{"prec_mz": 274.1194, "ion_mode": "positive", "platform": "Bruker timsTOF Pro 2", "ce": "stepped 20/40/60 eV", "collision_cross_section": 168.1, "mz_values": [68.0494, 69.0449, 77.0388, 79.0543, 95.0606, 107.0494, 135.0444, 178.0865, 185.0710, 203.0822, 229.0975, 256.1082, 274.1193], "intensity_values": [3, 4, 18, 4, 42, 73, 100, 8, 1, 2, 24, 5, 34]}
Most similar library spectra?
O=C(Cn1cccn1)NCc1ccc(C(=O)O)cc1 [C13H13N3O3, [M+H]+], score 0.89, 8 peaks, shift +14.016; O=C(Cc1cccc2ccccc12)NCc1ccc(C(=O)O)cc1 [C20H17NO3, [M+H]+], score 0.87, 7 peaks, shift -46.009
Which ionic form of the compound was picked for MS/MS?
[M+H]+
Possible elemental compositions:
C14H15N3O3 (+2.9 ppm), C12H17F2N3S (+3.7 ppm), C13H20ClNO3 (-3.8 ppm), C6H20ClN7OS (-6.3 ppm); 24 CHNOPSFCl formulas within 10 ppm
Which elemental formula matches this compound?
C14H15N3O3
Write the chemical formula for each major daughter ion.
178.0865 C10H12NO2+, 135.0444 C8H7O2+, 107.0494 C7H7O+, 95.0606 C5H7N2+, 77.0388 C6H5+
Key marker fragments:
77.0388 = phenyl
SMILES:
CC(C(=O)NCc1ccc(C(=O)O)cc1)n1cccn1
